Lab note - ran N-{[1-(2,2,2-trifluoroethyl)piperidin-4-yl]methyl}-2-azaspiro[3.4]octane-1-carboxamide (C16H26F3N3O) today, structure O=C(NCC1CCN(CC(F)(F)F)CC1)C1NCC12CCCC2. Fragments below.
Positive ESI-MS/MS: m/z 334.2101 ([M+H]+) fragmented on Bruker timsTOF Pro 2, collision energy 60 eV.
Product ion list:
strong (>30%): 77.0393 79.0550 81.0706 [C6H9+] 95.0860 [C7H11+] 109.0654 [C7H9O+] 110.0972 [C7H12N+] 126.0529 [C4H7F3N+] 180.1001 [C8H13F3N+]
medium (5-30%): 67.0553 [C5H7+] 82.0655 [C5H8N+] 91.0552 93.0705 110.0221 [C3H3F3N+] 112.0375 [C3H5F3N+] 138.0528 [C5H7F3N+] 178.0846 [C8H11F3N+]
CCS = 176.8
